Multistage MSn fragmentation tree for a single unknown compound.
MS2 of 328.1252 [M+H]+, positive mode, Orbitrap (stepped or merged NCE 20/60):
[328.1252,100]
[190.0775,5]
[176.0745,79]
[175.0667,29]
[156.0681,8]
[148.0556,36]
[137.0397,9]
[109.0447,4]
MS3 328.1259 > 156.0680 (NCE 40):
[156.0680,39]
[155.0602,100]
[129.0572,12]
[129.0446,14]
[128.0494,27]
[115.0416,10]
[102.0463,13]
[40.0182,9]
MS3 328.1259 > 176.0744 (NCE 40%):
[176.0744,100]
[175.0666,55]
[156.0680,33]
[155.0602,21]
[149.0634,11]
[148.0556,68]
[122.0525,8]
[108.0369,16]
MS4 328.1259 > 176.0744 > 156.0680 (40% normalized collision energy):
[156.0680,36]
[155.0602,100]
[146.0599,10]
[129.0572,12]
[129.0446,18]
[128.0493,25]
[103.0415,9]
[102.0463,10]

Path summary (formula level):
C18H16F2N3O+ -(C8H8F2NO)-> C10H8N2+
C18H16F2N3O+ -(C8H7FNO)-> C10H9FN2+ -(FH)-> C10H8N2+
{"formula": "C18H15F2N3O", "smiles": "Cc1ccc(F)cc1C(=O)NCc1ccc(-n2ccnc2)c(F)c1"}
